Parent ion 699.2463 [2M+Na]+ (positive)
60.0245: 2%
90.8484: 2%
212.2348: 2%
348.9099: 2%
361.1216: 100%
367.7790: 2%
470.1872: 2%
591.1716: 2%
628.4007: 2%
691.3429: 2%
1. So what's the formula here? C16H22N2O4S
2. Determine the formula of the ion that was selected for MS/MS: C32H44N4NaO8S2+
3. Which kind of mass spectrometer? Bruker timsTOF Pro 2
4. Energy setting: 20/40/60 eV combined
5. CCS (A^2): 284.4
